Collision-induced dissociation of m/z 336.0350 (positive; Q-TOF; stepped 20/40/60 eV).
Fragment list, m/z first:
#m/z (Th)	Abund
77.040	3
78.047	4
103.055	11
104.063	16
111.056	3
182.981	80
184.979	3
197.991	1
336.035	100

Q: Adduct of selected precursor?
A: [M+H]+
Q: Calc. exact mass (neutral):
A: 335.0269
Q: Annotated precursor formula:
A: C14H15BrN3O2+
Q: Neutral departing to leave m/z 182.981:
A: C6H7N3O2
Q: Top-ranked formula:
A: C14H14BrN3O2
Q: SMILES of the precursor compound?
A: Cc1cccc(CNC(=O)c2ccc(=O)n(C)n2)c1Br
Q: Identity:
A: N-[(2-bromo-3-methylphenyl)methyl]-1-methyl-6-oxo-1,6-dihydropyridazine-3-carboxamide
